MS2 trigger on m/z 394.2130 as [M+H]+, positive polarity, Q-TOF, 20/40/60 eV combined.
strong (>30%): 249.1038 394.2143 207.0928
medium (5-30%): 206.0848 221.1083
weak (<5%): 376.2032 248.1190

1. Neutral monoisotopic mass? 393.2052
2. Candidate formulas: C14H29FN7O3P (+0.9 ppm), C23H27N3O3 (+1.2 ppm), C15H32ClN7OS (-5.2 ppm); 61 CHNOPSFCl formulas within 10 ppm
3. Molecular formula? C23H27N3O3
4. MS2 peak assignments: 376.2032 C23H26N3O2+; 249.1038 C16H13N2O+; 221.1083 C15H13N2+; 207.0928 C14H11N2+; 206.0848 C14H10N2+
5. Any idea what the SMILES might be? O=C(CCc1nc2ccccc2n1-c1ccccc1)NCC1(CO)CCOCC1
